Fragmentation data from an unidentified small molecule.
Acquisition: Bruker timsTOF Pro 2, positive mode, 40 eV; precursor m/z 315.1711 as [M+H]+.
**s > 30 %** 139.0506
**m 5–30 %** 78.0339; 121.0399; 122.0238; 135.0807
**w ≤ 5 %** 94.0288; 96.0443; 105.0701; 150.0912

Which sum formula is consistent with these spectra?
C18H22N2O3
Tentative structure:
COc1ccc(C(C)NC(=O)c2ccc(OC(C)C)nc2)cc1
